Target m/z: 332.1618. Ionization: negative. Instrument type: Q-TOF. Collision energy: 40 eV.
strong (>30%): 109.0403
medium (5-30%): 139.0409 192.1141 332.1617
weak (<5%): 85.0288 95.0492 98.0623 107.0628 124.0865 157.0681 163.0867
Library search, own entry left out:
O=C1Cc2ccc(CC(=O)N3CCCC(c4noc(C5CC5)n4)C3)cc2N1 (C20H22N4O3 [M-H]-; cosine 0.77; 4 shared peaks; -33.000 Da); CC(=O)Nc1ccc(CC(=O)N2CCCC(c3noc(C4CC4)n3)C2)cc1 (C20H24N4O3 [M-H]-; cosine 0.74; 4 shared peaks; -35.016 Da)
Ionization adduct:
[M-H]-
Elemental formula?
C17H23N3O4
Fragment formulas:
192.1141 C10H14N3O-; 139.0409 C7H7O3-; 124.0865 C6H10N3-; 109.0403 C5H5N2O-; 85.0288 C4H5O2-
Which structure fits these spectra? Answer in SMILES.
O=C(O)C1CCC(C(=O)N2CCCC(c3noc(C4CC4)n3)C2)C1
